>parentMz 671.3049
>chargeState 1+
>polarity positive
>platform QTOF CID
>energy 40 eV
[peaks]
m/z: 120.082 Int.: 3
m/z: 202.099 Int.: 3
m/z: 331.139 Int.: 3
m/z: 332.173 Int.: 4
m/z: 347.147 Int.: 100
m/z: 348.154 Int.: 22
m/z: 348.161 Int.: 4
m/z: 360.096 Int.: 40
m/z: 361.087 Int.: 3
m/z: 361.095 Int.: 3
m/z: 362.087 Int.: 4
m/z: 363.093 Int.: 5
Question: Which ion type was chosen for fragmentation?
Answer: [2M+Na]+
Question: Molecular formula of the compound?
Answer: C18H20N4O2
Question: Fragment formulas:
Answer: 120.082 C8H10N+
Question: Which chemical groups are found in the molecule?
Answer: amide; benzene ring; morpholine; pyrazole
Question: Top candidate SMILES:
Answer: Cc1ccc2[nH]nc(C(=O)N3CCOCC3c3cccn3C)c2c1
